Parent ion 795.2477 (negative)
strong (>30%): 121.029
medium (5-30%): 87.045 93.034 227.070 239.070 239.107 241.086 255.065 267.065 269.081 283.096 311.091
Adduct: [M-H]-
Formula: C40H44O17
Fragments: 283.096 C17H15O4-; 239.070 C15H11O3-; 227.070 C14H11O3-; 121.029 C7H5O2-; 93.034 C6H5O-
Smiles: OCC1OC(c2c(O)cc(C3C(c4ccc(O)cc4)OC(c4ccc(O)cc4)C3c3cc(O)c(C4OC(CO)C(O)C(O)C4O)c(O)c3)cc2O)C(O)C(O)C1O
Name: challenge-187
Instrument: Orbitrap ID-X
Collision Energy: NCE 60
